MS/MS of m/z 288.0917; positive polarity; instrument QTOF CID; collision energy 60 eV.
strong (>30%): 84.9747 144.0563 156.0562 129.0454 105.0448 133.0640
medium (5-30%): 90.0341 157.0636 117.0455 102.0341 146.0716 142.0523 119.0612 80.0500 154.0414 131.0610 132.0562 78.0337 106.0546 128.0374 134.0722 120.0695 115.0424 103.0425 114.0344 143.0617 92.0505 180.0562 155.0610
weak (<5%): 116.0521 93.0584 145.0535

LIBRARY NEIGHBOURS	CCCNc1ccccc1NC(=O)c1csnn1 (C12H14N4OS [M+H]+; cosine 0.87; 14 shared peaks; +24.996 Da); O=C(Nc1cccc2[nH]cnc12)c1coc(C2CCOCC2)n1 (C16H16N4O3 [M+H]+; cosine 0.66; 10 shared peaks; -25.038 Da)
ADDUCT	[M+H]+
CANDIDATE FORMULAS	C13H13N5OS (+1.2 ppm), C8H8F3N9 (-3.7 ppm), C9H21NO5S2 (-5.9 ppm), C9H15F2NO7 (+9.6 ppm); 34 CHNOPSFCl formulas within 10 ppm
FORMULA	C13H13N5OS
FRAGMENTS	156.0562 C9H6N3+, 146.0716 C8H8N3+, 144.0563 C8H6N3+, 142.0523 C9H6N2+, 129.0454 C8H5N2+, 119.0612 C7H7N2+, 117.0455 C7H5N2+, 102.0341 C7H4N+
SMILES	CCCNc1ccc(C#N)cc1NC(=O)c1csnn1
